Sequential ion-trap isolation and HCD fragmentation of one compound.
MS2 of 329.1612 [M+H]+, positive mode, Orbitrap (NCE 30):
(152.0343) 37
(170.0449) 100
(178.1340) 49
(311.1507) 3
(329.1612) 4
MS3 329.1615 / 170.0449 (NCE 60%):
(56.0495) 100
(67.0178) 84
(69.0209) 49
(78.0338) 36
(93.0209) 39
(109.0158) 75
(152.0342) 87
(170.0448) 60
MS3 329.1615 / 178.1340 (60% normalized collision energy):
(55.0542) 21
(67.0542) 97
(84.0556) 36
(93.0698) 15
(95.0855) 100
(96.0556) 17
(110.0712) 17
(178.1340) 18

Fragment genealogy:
C17H21N4O3+, minus C7H5NO3 gives C10H16N3+
Formula	C17H20N4O3
Smiles	COc1cc[nH]c(=O)c1C(=O)Nc1cc(C2CC3CCC2C3)[nH]n1
